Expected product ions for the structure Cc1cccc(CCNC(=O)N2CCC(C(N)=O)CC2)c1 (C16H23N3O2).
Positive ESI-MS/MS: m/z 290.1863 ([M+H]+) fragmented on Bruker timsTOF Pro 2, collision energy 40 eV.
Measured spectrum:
m/e & Abund & annotation \\
112.0763 & 999 & C6H10NO+ \\
84.0817 & 434 & C5H10N+ \\
110.0609 & 155 & C6H8NO+ \\
127.0872 & 105 & C6H11N2O+ \\
94.0661 & 85 & C6H8N+ \\
119.0861 & 73 & C9H11+ \\
129.1034 & 49 & C6H13N2O+ \\
CCS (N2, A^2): 166.5
